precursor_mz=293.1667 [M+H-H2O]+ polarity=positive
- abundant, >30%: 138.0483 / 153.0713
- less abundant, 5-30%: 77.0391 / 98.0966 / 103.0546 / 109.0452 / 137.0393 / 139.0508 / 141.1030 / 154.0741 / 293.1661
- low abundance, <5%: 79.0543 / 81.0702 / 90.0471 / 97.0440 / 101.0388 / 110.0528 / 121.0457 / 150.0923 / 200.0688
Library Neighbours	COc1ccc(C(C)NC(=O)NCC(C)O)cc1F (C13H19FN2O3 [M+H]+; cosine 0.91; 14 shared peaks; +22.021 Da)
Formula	C16H23FN2O3
Fragments	153.0713 C9H10FO+, 141.1030 C7H13N2O+, 138.0483 C8H7FO+, 109.0452 C7H6F+, 103.0546 C8H7+
Smiles	COc1cc(C(C)NC(=O)NCC2CCC(O)C2)ccc1F
Instrument	Bruker timsTOF Pro 2
Collision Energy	20/40/60 eV combined
Ccs	169.2
